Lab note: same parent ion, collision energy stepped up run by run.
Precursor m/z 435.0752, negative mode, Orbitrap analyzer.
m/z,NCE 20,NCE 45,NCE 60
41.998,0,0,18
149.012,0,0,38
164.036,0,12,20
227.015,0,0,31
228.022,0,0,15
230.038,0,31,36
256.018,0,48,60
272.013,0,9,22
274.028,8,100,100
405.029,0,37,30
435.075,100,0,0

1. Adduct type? [M-H]-
2. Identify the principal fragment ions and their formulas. 405.029 C21H10ClN2O5-; 256.018 C14H7ClNO2-; 230.038 C13H9ClNO-; 228.022 C13H7ClNO-; 164.036 C8H6NO3-; 41.998 CNO-
3. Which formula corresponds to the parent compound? C23H17ClN2O5
4. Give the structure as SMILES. COc1ccc(OC)c(NC(=O)c2ccc3c(c2)C(=O)N(c2ccc(Cl)cc2)C3=O)c1
5. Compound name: 2-(4-chlorophenyl)-N-(2,5-dimethoxyphenyl)-1,3-dioxo-2,3-dihydro-1H-isoindole-5-carboxamide
